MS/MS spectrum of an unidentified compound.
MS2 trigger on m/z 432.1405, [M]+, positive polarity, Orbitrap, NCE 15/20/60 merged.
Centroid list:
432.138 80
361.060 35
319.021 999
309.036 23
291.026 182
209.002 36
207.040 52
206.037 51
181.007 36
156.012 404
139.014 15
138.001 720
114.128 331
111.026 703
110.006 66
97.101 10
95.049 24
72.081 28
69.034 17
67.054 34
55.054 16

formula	C21H26N3O3S2+
smiles	CCC1CCCCN1C(=O)C[N+]1=C2C=CSC2C(=O)N(CCc2cccs2)C1=O
